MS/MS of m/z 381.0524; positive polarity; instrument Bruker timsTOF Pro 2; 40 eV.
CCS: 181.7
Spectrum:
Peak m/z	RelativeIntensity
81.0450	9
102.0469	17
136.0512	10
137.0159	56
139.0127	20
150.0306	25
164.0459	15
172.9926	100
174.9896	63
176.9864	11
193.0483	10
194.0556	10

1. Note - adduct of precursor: [M+H]+
2. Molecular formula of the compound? C16H14Cl2N4O3
3. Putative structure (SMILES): Cc1onc2c(=O)n(C)nc(C(=O)NCCc3c(Cl)cccc3Cl)c12
